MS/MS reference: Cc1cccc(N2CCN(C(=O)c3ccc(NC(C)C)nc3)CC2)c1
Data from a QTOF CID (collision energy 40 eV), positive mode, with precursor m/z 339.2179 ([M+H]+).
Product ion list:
tall, >30%: [121.040 [C6H5N2O+]]
medium, 5-30%: [93.045 [C5H5N2+],123.056 [C6H7N2O+],163.087 [C9H11N2O+]]
short, <5%: [146.096 [C10H12N+],175.123 [C11H15N2+],239.118]
